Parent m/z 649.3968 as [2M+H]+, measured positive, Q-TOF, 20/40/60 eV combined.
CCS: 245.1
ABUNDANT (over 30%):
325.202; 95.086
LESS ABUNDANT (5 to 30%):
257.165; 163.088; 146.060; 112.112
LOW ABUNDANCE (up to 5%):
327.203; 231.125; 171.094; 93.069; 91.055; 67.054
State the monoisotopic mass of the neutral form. 324.1950
Molecular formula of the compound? C19H24N4O
Fragment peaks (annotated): 325.202 C19H25N4O+; 257.165 C16H21N2O+; 163.088 C9H11N2O+; 112.112 C7H14N+; 95.086 C7H11+
Ring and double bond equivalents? 10
Report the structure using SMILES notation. O=C(NCc1ccc(Cn2cccn2)cc1)NC(C1CC1)C1CC1
